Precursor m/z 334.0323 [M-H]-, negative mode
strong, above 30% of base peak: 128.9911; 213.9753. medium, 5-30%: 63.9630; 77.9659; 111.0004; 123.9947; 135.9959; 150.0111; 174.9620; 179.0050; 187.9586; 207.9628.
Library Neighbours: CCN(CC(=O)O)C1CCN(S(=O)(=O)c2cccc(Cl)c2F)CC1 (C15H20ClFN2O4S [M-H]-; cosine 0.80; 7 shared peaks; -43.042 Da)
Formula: C13H15ClFNO4S
Precursor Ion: C13H14ClFNO4S-
Fragments: 174.9620 C6H4ClO2S-, 128.9911 C6H3ClF-, 111.0004 C6H4Cl-, 77.9659 NO2S-, 63.9630 O2S-
Rdbe: 6
Smiles: CC1CCC(C(=O)O)CN1S(=O)(=O)c1cccc(Cl)c1F
Instrument: Bruker timsTOF Pro 2
Collision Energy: 60 eV
Ccs: 171.6
